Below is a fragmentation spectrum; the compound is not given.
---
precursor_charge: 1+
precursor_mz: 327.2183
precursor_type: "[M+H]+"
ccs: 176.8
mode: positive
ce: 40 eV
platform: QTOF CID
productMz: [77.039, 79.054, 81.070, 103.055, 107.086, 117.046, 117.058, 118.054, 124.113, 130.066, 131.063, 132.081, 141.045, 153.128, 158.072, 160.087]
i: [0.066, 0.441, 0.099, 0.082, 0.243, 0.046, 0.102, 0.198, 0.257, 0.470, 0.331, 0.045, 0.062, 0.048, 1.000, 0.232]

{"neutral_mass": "326.2107", "precursor_ion": "C19H27N4O+", "fragments": "160.087 C9H10N3+, 158.072 C9H8N3+, 124.113 C8H14N+, 107.086 C8H11+, 103.055 C8H7+, 81.070 C6H9+, 79.054 C6H7+, 77.039 C6H5+", "formula": "C19H26N4O", "rdbe": "9", "groups": "secondary amine; pyridine; pyrazole", "smiles": "CCOC1CC(NCc2c[nH]nc2-c2cccnc2)C12CCCC2"}
